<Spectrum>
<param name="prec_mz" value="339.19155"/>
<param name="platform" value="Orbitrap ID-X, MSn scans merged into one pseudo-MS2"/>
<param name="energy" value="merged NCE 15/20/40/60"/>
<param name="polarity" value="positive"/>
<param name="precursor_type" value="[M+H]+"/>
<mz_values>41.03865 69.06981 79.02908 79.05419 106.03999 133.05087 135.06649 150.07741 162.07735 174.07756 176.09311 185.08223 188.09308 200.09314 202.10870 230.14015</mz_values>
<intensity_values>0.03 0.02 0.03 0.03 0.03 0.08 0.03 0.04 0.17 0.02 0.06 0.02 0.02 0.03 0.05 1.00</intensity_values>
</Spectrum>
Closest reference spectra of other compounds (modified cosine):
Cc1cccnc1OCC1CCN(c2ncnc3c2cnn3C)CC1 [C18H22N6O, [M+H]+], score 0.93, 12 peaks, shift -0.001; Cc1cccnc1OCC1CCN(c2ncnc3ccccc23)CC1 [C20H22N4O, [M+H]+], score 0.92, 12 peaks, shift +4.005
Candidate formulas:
C12H27ClN6O3 (+2.8 ppm), C18H22N6O (-3.7 ppm), C18H27FN2OS (+4.3 ppm); 19 CHNOPSFCl formulas within 5 ppm
Give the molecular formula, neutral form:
C18H22N6O
functional_groups:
pyridine, piperidine, imidazole, pyrimidine
Output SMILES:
Cc1cnccc1OCC1CCN(c2ncnc3c2ncn3C)CC1
